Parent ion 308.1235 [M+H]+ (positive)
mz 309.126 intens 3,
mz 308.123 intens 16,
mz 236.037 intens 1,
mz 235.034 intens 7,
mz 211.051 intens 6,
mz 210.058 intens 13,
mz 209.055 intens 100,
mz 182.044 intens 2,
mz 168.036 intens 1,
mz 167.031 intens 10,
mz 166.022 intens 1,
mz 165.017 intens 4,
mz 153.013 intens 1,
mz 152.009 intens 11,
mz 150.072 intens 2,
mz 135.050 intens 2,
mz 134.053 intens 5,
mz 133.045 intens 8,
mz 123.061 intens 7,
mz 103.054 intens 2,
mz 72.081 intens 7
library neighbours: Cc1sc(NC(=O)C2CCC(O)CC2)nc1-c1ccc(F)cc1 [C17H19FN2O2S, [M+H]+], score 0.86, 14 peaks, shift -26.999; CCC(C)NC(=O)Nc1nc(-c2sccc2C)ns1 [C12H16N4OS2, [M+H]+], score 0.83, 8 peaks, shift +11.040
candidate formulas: C15H18FN3OS (+2.5 ppm), C14H20ClF2NO2 (+3.8 ppm), C12H22NO6P (-7.3 ppm), C16H19FNO2P (+8.1 ppm), C15H15F2N3O2 (+9.7 ppm); 37 CHNOPSFCl formulas within 10 ppm
formula: C15H18FN3OS
groups: amide; primary amine; benzene ring; thiazole; aryl fluoride
smiles: c1(-c2ccc(F)cc2)nc(NC(=O)C(N)C(C)C)sc1C
instrument: Bruker timsTOF Pro 2
collision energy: 20/40/60 eV combined
ccs: 174.7
